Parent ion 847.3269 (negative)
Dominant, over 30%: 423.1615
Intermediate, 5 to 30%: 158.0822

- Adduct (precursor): [2M-H]-
- Neutral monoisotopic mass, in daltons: 424.1668
- What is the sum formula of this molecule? C20H28N2O6S
- Peak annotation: 158.0822 C7H12NO3-
- Index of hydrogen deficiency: 8
- Give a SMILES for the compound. O=C(O)CC1(NC(=O)Cc2ccc(S(=O)(=O)N3CCCCC3)cc2)CCOCC1
- Which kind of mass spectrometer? Bruker timsTOF Pro 2
- Collision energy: 40 eV
- CCS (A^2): 274.9
